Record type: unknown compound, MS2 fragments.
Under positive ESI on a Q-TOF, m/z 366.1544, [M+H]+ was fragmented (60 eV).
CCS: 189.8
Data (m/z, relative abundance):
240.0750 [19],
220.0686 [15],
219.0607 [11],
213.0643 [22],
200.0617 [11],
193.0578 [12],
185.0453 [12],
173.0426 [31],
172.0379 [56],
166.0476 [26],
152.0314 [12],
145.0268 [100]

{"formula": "C17H18F3N5O", "name": "N-[(3-butyl-1,2,4-oxadiazol-5-yl)methyl]-1-[3-(trifluoromethyl)phenyl]-1H-pyrazol-4-amine", "smiles": "c1cc(-n2cc(NCc3nc(CCCC)no3)cn2)cc(C(F)(F)F)c1"}
